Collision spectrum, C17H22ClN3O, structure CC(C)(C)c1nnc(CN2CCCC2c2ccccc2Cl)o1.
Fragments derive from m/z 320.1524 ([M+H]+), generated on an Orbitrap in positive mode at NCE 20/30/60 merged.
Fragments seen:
below 5%: 320.1530
5-30%: 68.0494 69.0572 125.0153 129.0699 130.0777 165.0467
above 30% of base peak: 194.0732
